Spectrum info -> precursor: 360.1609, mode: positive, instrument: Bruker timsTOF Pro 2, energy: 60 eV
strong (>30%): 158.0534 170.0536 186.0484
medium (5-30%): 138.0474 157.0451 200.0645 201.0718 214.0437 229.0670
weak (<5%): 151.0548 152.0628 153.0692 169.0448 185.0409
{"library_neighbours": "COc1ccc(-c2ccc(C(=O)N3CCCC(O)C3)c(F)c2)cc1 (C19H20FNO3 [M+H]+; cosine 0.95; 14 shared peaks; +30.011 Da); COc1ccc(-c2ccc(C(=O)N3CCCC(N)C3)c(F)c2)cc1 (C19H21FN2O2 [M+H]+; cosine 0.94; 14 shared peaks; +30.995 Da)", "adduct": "[M+H]+", "neutral_mass": "359.1533", "formula": "C20H22FNO4", "fragments": "229.0670 C14H10FO2+; 214.0437 C13H7FO2+; 201.0718 C13H10FO+; 200.0645 C13H9FO+; 186.0484 C12H7FO+; 170.0536 C12H7F+; 158.0534 C11H7F+; 157.0451 C11H6F+", "smiles": "C(=O)(c1ccc(-c2ccc(OC)cc2)cc1F)N1CCOC(COC)C1"}
